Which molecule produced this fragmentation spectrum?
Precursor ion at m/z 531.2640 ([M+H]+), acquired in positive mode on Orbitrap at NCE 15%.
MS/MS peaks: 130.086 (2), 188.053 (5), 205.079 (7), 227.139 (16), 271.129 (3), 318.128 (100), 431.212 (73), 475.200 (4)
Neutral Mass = 530.2563
Precursor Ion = C27H39N4O5S+
Fragments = 431.212 C22H31N4O3S+; 227.139 C11H19N2O3+; 205.079 C11H13N2S+
Neutral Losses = C5H8O2 (C5H8O2 (Boc group as isobutene + CO2)) to 431.212
Formula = C27H38N4O5S
Rdbe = 11
Groups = amide, alcohol, carbamate, benzene ring, pyrrolidine, thiazole
Smiles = CC(C)(C)OC(=O)NC(C(=O)N1CC(O)CC1C(=O)NCc1ccc(-c2scnc2C)cc1)C(C)(C)C
Name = (S,R,S)-AHPC-Boc
